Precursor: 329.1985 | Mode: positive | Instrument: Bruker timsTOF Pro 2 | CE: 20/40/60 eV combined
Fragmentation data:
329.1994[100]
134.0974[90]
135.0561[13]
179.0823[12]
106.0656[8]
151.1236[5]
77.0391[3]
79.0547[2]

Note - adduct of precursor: [M+H]+. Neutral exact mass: 328.1899. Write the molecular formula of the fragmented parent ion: C18H25N4O2+. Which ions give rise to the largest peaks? 179.0823 C9H11N2O2+; 135.0561 C7H7N2O+; 134.0974 C9H12N+. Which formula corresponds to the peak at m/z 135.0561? C7H7N2O+. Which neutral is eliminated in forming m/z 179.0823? C9H14N2. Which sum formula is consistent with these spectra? C18H24N4O2. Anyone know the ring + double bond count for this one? 9. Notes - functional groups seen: amide; pyridine; pyrazole. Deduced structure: Cc1cnc(CCNC(=O)c2n[nH]c3c2CC(C)OC3C)c(C)c1.
